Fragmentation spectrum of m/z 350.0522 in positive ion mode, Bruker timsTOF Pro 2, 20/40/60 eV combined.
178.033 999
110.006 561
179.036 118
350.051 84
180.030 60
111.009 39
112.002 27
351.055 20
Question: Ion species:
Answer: [M+H]+
Question: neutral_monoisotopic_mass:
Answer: 349.0442
Question: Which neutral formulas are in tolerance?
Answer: C16H15NO4S2 (+1.9 ppm), C11H10F3N5O3S (-2.1 ppm), C13H11ClF3N3O3 (+2.3 ppm), C12H8F5N5S (+8.2 ppm), C9H7F4N9S (-9.2 ppm); 115 CHNOPSFCl formulas within 10 ppm
Question: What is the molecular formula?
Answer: C16H15NO4S2
Question: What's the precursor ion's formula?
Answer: C16H16NO4S2+
Question: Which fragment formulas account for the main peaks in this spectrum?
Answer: 178.033 C9H8NOS+
Question: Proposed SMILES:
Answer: Cc1oc(-c2cccs2)nc1COc1cccc(S(C)(=O)=O)c1
